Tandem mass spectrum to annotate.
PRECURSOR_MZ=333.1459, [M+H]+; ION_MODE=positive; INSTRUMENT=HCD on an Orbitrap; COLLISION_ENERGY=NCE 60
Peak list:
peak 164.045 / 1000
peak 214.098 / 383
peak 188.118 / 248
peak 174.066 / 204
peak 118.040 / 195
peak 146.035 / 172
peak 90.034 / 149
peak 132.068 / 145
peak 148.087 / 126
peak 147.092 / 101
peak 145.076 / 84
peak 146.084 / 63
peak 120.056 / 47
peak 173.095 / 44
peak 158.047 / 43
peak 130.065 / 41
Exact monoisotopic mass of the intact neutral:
332.1386
Parent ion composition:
C18H17N6O+
What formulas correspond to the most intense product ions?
214.098 C12H12N3O+; 188.118 C11H14N3+; 118.040 C6H4N3+
Assignment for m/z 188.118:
C11H14N3+
Single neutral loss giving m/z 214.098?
C6H5N3
Identify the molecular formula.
C18H16N6O
Total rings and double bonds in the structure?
14
Functional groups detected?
amide; benzene ring; pyridine; pyrazole
Report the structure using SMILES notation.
Cc1cc(C)n(-c2ccc(NC(=O)c3[nH]nc4ncccc34)cc2)n1
